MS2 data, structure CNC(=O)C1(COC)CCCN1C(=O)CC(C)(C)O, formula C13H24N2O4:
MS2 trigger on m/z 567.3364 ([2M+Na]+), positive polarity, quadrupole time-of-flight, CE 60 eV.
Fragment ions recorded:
Peak m/z           RelativeIntensity
=====================================
195.1115           552
219.1115           274
237.1232           88
295.1625           999
CCS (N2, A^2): 231.0
